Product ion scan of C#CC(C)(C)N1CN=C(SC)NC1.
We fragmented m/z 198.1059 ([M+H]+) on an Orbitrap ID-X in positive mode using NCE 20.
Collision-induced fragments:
61.0105, 33; 96.0806, 8; 103.0322, 100; 198.1062, 3
